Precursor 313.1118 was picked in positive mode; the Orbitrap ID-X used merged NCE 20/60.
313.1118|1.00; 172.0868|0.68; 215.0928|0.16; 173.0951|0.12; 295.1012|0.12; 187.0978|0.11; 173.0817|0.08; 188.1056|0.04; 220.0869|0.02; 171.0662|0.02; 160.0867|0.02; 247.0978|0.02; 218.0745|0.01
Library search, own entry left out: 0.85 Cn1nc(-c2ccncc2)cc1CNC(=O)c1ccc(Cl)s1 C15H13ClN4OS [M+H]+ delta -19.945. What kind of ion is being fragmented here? [M+H]+. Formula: C16H16N4OS. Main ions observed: 295.1012 C16H15N4S+, 215.0928 C11H11N4O+, 187.0978 C10H11N4+, 173.0817 C9H9N4+, 172.0868 C10H10N3+. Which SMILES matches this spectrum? n1(C)nc(-c2ccncc2)cc1CNC(=O)Cc1cccs1.
